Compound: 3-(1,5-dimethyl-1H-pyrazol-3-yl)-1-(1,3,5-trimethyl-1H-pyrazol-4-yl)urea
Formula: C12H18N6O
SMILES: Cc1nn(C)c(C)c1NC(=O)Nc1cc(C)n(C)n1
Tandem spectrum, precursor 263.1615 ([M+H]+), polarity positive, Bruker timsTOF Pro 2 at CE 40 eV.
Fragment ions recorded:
[95.061,29]|[97.064,15]|[109.077,21]|[112.087,78]|[126.103,10]|[138.066,36]
[152.083,100]
